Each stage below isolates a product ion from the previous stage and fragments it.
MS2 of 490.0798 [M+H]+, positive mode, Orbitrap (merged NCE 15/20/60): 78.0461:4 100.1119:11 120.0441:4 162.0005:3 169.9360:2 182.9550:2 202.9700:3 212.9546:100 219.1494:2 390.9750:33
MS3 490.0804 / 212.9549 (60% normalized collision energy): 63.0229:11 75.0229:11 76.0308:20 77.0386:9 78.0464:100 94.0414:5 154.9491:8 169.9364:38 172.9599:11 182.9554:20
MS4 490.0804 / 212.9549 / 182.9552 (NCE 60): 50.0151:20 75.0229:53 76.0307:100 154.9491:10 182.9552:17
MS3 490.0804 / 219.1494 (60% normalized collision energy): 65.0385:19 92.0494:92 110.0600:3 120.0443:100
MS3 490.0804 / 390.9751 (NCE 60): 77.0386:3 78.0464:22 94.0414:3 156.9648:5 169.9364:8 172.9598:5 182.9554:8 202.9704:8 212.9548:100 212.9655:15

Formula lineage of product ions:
C22H25BrN3O3S+, minus C14H19N3OS gives C8H6BrO2+
C22H25BrN3O3S+, minus C9H6BrNO2S gives C13H19N2O+
C22H25BrN3O3S+, minus C6H13N gives C16H12BrN2O3S+
What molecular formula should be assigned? C22H24BrN3O3S
Give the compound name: 3-bromo-N-[[2-(cyclohexylcarbamoyl)phenyl]carbamothioyl]-4-methoxybenzamide
Output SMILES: COc1ccc(C(=O)NC(=S)Nc2ccccc2C(=O)NC2CCCCC2)cc1Br
